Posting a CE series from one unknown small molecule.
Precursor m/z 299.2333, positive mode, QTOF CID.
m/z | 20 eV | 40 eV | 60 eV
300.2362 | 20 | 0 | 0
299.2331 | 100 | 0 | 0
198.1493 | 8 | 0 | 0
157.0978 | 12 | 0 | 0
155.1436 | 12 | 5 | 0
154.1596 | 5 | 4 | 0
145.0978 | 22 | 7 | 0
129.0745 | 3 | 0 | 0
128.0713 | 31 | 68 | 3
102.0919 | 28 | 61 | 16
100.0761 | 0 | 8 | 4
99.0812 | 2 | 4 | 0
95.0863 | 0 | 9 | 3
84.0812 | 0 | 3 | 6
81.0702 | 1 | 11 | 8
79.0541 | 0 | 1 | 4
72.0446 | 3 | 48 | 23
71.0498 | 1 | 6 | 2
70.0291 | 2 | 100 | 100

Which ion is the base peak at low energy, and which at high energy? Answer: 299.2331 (C16H31N2O3+) and 70.0291 (C3H4NO+), respectively.
adduct	[M+H]+
fragments	157.0978 C7H13N2O2+; 155.1436 C10H19O+; 145.0978 C6H13N2O2+; 128.0713 C6H10NO2+; 102.0919 C5H12NO+; 81.0702 C6H9+; 72.0446 C3H6NO+; 70.0291 C3H4NO+
formula	C16H30N2O3
smiles	C(C)(C)(C)C1OCCCC1CNC(=O)N1CCOCC1C
